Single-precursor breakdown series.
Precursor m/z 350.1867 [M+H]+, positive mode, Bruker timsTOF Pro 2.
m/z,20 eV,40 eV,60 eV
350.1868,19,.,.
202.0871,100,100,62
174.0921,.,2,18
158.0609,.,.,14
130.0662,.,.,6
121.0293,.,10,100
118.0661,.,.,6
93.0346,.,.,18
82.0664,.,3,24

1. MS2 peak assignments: 202.0871 C12H12NO2+, 174.0921 C11H12NO+, 158.0609 C10H8NO+, 82.0664 C5H8N+
2. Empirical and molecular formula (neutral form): C21H23N3O2
3. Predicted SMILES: O=C1CCCCN1c1ccc(C(=O)N(Cc2ccccn2)C2CC2)cc1
